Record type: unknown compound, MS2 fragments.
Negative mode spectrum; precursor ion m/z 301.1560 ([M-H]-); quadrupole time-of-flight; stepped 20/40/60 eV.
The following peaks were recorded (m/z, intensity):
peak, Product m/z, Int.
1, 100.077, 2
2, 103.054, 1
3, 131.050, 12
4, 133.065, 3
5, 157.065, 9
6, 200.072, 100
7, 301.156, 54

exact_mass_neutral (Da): 302.1630
Elemental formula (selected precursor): C17H21N2O3-
Fragmentation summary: 200.072 C12H10NO2-, 157.065 C11H9O-, 131.050 C9H7O-
m/z 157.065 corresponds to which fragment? C11H9O-
Anyone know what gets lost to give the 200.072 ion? C5H11NO
Formula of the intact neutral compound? C17H22N2O3
Sum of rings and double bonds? 8
List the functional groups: alcohol, urea, benzene ring, pyrrolidine, furan
What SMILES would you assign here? Cc1c(C(C)NC(=O)N2CCCC2CO)oc2ccccc12
